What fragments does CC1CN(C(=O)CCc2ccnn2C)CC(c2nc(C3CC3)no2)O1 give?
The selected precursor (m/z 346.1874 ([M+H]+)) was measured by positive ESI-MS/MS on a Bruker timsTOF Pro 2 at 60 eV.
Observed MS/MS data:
95.061	999	C5H7N2+
109.076	94	C6H9N2+
100.076	55	C5H10NO+
137.071	51	C7H9N2O+
72.082	35	C4H10N+
